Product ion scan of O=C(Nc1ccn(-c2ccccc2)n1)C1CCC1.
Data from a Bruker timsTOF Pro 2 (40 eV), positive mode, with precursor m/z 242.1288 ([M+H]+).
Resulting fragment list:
> 77.0393 8 <C6H5+>
> 91.0551 8
> 92.0502 7
> 104.0502 14
> 106.0655 16
> 116.0501 32
> 118.0656 21
> 119.0623 14
> 131.0614 5
> 132.0687 8
> 133.0765 23
> 142.0546 8 <C9H6N2+>
> 143.0610 34 <C9H7N2+>
> 158.0713 8 <C9H8N3+>
> 159.0794 11
> 160.0874 100 <C9H10N3+>
> 170.0717 18 <C10H8N3+>
> 183.0838 4
> 196.0875 88 <C12H10N3+>
> 224.1190 12 <C14H14N3+>
